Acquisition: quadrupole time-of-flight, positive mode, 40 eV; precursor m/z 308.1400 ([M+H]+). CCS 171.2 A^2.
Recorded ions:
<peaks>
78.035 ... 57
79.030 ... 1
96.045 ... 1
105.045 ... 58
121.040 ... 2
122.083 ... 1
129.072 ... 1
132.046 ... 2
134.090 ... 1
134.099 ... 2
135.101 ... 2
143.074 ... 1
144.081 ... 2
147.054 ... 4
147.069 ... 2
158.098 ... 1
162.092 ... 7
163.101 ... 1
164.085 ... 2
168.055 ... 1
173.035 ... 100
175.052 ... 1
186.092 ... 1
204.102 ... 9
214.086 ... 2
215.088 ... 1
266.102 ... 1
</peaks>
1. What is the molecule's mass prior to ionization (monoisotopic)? 307.1321
2. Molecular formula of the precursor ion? C18H18N3O2+
3. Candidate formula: C18H17N3O2
4. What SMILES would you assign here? Cc1cc(C)cc(N(C)C(=O)c2cnc3ccccn3c2=O)c1
